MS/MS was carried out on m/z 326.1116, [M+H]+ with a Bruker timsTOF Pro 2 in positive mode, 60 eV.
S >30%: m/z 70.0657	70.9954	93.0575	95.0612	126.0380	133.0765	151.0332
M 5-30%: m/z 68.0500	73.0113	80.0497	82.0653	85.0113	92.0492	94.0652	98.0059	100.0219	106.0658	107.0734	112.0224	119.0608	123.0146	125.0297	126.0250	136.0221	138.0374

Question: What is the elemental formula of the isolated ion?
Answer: C13H20N5OS2+
Question: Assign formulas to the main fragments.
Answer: 151.0332 C7H7N2S+; 100.0219 C4H6NS+; 95.0612 C5H7N2+; 70.0657 C4H8N+; 68.0500 C4H6N+
Question: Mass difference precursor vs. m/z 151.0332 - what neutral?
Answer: C6H13N3OS
Question: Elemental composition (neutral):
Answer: C13H19N5OS2
Question: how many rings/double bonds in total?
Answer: 7
Question: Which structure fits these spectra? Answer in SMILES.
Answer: CCCn1c(O)nnc1SCc1csc(N(C)C2CC2)n1
